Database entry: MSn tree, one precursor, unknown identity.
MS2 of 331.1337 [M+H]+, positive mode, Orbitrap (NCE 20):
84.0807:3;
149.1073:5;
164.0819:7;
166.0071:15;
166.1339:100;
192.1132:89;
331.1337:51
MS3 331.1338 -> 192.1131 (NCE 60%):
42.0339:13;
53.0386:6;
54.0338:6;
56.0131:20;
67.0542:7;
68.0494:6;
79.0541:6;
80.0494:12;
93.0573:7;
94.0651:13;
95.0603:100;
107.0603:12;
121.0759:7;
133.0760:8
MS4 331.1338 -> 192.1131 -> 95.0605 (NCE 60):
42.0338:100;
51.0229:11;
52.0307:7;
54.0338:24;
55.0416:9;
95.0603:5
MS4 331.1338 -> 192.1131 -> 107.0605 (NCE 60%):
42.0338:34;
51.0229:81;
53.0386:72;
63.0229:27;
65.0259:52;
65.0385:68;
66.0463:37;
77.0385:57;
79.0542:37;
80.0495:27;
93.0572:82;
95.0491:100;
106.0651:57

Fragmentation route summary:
C15H19N6OS+ -(C5H5N3S)-> C10H14N3O+ -(C5H7NO)-> C5H7N2+
C15H19N6OS+ -(C5H5N3S)-> C10H14N3O+ -(C4H7NO)-> C6H7N2+
Formula: C15H18N6OS
Smiles: Cc1nsc(NC(=O)N2CCC(c3cnn(C)c3)CC2)c1C#N
